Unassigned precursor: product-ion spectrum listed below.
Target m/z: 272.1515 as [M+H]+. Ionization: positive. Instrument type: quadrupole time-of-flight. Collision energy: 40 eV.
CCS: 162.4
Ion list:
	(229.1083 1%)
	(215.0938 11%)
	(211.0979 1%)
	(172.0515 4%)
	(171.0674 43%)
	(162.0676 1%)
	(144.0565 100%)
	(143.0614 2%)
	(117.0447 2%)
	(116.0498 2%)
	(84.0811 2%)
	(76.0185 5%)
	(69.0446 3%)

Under [M+H]+, neutral M equals 272.1515 - 1.0073 = 271.1442 Da.
We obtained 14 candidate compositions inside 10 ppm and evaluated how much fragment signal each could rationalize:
C11H18FN5O2 -0.8 ppm, 98%
C12H22N3O2P -2.7 ppm, 98%
C14H17N5O +3.4 ppm, 100%
C14H17N5O accounts for the largest share of fragment intensity and is selected (+3.4 ppm, RDBE 9).
Explained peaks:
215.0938 C11H11N4O+, loss of C3H7N
172.0515 C9H6N3O+, loss of C5H12N2
171.0674 C9H7N4+, loss of C5H11NO
144.0565 C8H6N3+, loss of C6H12N2O
76.0185 C5H2N+, loss of C9H16N4O
Candidate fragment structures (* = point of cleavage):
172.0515 *C(=O)c1cc(-n2cccn2)ccn1
144.0565 *c1cc(-n2cccn2)ccn1
76.0185 *c1ccnc(*)c1
Compound: 2-methyl-1-[4-(1H-pyrazol-1-yl)pyridine-2-carbonyl]piperazine. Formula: C14H17N5O. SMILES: CC1CNCCN1C(=O)c1cc(-n2cccn2)ccn1.
